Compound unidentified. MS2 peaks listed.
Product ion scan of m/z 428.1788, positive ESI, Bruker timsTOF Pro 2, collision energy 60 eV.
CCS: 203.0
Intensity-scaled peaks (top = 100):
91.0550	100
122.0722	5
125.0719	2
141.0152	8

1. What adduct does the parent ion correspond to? [M+H]+
2. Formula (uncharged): C23H23F2N3O3
3. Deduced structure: CCOC(=O)C(NC(=O)c1ccc(F)cc1F)c1c(C)nn(Cc2ccccc2)c1C
